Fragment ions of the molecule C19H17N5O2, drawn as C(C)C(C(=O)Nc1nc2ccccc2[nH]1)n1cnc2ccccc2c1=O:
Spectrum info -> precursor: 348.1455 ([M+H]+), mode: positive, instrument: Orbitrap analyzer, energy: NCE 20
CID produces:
134.071:46[C7H8N3+] 187.086:18[C11H11N2O+] 215.081:100[C12H11N2O2+] 348.145:4[C19H18N5O2+]
